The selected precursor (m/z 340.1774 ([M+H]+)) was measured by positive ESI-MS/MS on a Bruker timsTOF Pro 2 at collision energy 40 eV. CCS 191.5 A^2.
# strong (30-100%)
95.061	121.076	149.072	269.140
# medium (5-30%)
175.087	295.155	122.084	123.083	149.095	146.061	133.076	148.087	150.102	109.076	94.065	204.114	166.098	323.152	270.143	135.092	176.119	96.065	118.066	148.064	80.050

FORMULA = C18H21N5O2
SMILES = Cn1cc(C2CN(CCOc3ccc(C#N)cc3)CC2C(N)=O)cn1
NAME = (3R,4S)-1-[2-(4-cyanophenoxy)ethyl]-4-(1-methyl-1H-pyrazol-4-yl)pyrrolidine-3-carboxamide
